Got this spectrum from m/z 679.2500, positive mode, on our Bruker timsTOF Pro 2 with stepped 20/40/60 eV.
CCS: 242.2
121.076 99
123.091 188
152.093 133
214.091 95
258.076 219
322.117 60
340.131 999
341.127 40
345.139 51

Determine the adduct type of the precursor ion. [2M+H]+
Neutral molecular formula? C18H17N3O4
Identify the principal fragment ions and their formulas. 322.117 C18H16N3O3+, 258.076 C14H12NO4+, 123.091 C7H11N2+, 121.076 C7H9N2+
Any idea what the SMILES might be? Cn1nccc1C1OCCC1NC(=O)c1coc(=O)c2ccccc12
